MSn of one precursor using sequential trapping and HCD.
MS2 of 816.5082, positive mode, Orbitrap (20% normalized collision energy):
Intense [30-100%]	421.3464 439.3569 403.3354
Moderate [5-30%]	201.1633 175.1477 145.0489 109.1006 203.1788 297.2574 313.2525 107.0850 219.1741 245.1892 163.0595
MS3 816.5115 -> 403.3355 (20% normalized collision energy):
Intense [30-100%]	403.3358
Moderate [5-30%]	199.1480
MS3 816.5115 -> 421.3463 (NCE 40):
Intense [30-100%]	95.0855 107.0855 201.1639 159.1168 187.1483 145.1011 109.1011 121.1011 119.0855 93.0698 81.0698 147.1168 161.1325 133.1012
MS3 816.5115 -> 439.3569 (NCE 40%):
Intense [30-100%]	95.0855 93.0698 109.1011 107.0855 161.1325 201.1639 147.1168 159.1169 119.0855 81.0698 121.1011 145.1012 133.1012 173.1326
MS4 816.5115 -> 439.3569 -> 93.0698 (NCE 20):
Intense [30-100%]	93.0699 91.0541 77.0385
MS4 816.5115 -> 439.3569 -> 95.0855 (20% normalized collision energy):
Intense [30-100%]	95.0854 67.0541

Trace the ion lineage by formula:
C42H74NO14+ -(C12H31NO14)-> C30H43+
C42H74NO14+ -(C12H29NO13)-> C30H45O+
C42H74NO14+ -(C12H27NO12)-> C30H47O2+ -(C23H38O2)-> C7H9+
C42H74NO14+ -(C12H27NO12)-> C30H47O2+ -(C23H36O2)-> C7H11+
adduct: [M+NH4]+
formula: C42H70O14
name: (24Z)-26-(Hexopyranosyloxy)-1,21-dihydroxy-9,19-cyclolanost-24-en-3-yl hexopyranoside
smiles: C1CC2C(C)(C)C(OC3OC(CO)C(O)C(O)C3O)CC(O)C23CC32CCC3(C)C(C(CO)CCC=C(C)COC4OC(CO)C(O)C(O)C4O)CCC3(C)C12
